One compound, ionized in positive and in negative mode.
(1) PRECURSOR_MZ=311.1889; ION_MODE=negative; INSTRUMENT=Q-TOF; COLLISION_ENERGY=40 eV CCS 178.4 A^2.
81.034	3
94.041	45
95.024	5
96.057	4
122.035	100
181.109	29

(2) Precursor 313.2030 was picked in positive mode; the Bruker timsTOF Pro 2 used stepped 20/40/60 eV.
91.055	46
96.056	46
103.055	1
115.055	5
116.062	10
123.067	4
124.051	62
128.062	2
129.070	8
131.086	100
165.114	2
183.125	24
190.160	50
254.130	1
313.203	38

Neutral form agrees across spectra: 312.1962 from 311.1889 as [M-H]-; 312.1957 from 313.2030 as [M+H]+.
{"formula": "C18H24N4O", "fragments": "from the [M+H]+ precursor, 190.160 C13H20N+, 131.086 C10H11+, 124.051 C5H6N3O+, 96.056 C4H6N3+, 91.055 C7H7+", "smiles": "CCCN(C(=O)CCc1nnc[nH]1)C1CCc2ccccc2C1"}
